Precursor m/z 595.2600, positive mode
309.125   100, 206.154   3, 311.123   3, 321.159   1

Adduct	[2M+Na]+
Neutral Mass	286.1351
Formula	C13H22N2O3S
Fragments	309.125 C13H22N2NaO3S+; 206.154 C13H20NO+
Smiles	NS(=O)(=O)CC1CCCN1C(=O)C1C2CCCCC21
Instrument	Bruker timsTOF Pro 2
Collision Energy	40 eV
Ccs	242.4
